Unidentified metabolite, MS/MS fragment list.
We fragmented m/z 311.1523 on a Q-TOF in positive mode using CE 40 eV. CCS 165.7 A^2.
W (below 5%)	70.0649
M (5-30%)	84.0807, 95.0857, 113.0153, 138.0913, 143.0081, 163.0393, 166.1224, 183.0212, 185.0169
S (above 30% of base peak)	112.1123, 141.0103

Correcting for [M+H]+, the parent compound comes out at 311.1523 - 1.0073 = 310.1450 Da.
Accurate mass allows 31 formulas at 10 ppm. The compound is C16H23ClN2O2 (+0.7 ppm, 6 rings plus double bonds).
Assigned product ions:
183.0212 C9H8ClO2+, loss of C7H16N2
166.1224 C10H16NO+, loss of C6H8ClNO
141.0103 C7H6ClO+, loss of C9H18N2O
138.0913 C8H12NO+, loss of C8H12ClNO
113.0153 C6H6Cl+, loss of C10H18N2O2
112.1123 C7H14N+, loss of C9H10ClNO2
95.0857 C7H11+, loss of C9H13ClN2O2
Structural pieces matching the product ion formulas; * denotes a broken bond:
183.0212 *C(=O)CCOc1ccccc1Cl
166.1224 *CCC(=O)N1CCCC(C(*)C)C1
141.0103 *COc1ccccc1Cl
113.0153 *c1ccccc1Cl
Confirmed: CC(N)C1CCCN(C(=O)CCOc2ccccc2Cl)C1 (C16H23ClN2O2).
